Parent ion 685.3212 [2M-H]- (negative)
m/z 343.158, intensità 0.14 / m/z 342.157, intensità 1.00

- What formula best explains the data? C17H21N5O3
- Which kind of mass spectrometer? Bruker timsTOF Pro 2
- Energy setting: 20 eV
- Collision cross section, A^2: 258.3
